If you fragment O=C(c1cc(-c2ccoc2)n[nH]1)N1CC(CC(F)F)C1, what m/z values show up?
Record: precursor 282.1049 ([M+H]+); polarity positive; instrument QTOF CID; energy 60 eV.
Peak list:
133.0402 100 <C7H5N2O+>; 106.0294 55; 161.0355 49 <C8H5N2O2+>; 134.0240 45; 105.0455 42; 78.0347 41; 105.0349 9; 118.0291 9 <C7H4NO+>; 94.0298 8; 77.0395 5; 79.0185 2
Ion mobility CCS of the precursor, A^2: 160.5
